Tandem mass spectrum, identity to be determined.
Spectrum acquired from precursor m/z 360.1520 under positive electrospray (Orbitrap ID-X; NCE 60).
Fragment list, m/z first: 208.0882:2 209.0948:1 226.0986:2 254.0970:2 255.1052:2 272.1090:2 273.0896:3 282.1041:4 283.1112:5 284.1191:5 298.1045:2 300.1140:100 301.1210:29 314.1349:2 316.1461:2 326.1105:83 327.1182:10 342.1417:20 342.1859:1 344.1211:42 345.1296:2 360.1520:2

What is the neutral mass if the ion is [M+H]+? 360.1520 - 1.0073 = 359.1447 Da.
Allowing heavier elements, C20H18BN3O3 fits at +1.7 ppm (RDBE 14).
Annotated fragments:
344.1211 C19H15BN3O3+, loss of CH4
342.1417 C20H17BN3O2+, loss of water (H2O)
327.1182 C19H14BN3O2+, loss of CH5O
326.1105 C19H13BN3O2+, loss of CH6O
301.1210 C19H15N3O+, loss of CH4BO2
300.1140 C19H14N3O+, loss of CH5BO2
283.1112 C19H13N3+, loss of CH6BO3
Which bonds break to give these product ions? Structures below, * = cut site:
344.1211 *Oc1c(B(O)O)cccc1-c1nc2ccc3[nH]ncc3c2c2c1CCC2
327.1182 *c1c(B(O)O)cccc1-c1nc2ccc3[nH]ncc3c2c2c1CCC2
326.1105 *c1c(B(O)O)cccc1-c1nc2ccc3[nH]ncc3c2c2c1CCC2
301.1210 *Oc1c(*)cccc1-c1nc2ccc3[nH]ncc3c2c2c1CCC2
Confirmed: COc1c(B(O)O)cccc1-c1nc2ccc3[nH]ncc3c2c2c1CCC2 (C20H18BN3O3).
